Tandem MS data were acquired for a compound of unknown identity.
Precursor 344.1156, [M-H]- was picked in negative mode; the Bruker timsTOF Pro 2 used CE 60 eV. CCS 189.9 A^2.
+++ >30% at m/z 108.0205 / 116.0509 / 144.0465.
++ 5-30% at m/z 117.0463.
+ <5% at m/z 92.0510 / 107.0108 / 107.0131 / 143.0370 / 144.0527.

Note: [M-H]- assumed; M = 344.1156 + 1.0073 = 345.1229 Da.
Of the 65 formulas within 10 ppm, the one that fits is C19H15N5O2 (+0.9 ppm, RDBE 15).
Peak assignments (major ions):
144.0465 C9H6NO-, loss of C10H8N4O
116.0509 C8H6N-, loss of C11H8N4O2
108.0205 C4H2N3O-, loss of C15H12N2O
Product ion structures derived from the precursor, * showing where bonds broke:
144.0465 *c1cc(O)nc2ccccc12
108.0205 *C(=O)Nc1cnn(*)c1
Structure: c1nn(Cc2ccncc2)cc1NC(=O)c1cc(O)nc2ccccc12 (C19H15N5O2).
